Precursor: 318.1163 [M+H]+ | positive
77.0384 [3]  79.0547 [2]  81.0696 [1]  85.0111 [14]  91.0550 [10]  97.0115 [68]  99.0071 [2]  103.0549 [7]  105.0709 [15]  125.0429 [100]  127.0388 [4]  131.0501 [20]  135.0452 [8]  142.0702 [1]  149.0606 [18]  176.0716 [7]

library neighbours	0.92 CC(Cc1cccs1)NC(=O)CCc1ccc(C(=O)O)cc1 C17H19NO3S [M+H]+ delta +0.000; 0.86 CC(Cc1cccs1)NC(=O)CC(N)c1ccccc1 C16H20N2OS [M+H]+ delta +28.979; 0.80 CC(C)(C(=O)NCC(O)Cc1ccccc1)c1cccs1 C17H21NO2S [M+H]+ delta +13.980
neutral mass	317.1086
candidate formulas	C10H25ClN3O2PS (-1.1 ppm), C17H19NO3S (+1.4 ppm), C13H19NO8 (-6.4 ppm); 49 CHNOPSFCl formulas within 10 ppm
formula	C17H19NO3S
smiles	c1(CCC(=O)NCC(C)c2cccs2)ccc(C(=O)O)cc1
name	4-(2-{[2-(thiophen-2-yl)propyl]carbamoyl}ethyl)benzoic acid
instrument	Bruker timsTOF Pro 2
collision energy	40 eV
ccs	175.5
